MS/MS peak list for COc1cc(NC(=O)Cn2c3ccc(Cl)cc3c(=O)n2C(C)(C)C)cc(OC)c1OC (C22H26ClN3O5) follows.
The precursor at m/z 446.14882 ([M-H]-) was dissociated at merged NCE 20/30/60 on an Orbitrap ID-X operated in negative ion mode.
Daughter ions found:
# m/z,RA,ion
165.99298,999,
223.06336,697,C11H12ClN2O-
331.07178,100,
388.14410,136,C20H23ClN3O3-
446.14749,148,C22H25ClN3O5-
